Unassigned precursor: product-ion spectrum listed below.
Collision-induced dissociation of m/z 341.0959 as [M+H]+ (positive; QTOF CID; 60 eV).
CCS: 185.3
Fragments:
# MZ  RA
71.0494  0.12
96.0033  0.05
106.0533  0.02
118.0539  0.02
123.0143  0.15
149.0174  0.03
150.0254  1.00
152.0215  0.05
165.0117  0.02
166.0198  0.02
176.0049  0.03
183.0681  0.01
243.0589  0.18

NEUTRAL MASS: 340.0882
PRECURSOR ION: C18H17N2O3S+
FORMULA: C18H16N2O3S
GROUPS: amide; benzene ring; thiazole
SMILES: O=C(Nc1nc2ccc(Oc3ccccc3)cc2s1)C1CCCO1
